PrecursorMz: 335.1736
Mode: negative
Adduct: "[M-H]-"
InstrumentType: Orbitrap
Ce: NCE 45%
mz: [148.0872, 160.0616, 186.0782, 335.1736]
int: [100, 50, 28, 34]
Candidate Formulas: C17H20N8 (-0.6 ppm), C14H29N2O5P (-1.6 ppm), C16H30ClFN2S (+1.9 ppm), C15H29ClN2O4 (-2.1 ppm); 13 CHNOPSFCl formulas within 5 ppm
Formula: C17H20N8
Fragments: 186.0782 C9H8N5-; 148.0872 C8H10N3-
Smiles: N1(c2nc(C)nc3c2CCC3)CCN(c2ncnc3nc[nH]c23)CC1
Name: 6-(4-{2-methyl-5H,6H,7H-cyclopenta[d]pyrimidin-4-yl}piperazin-1-yl)-9H-purine
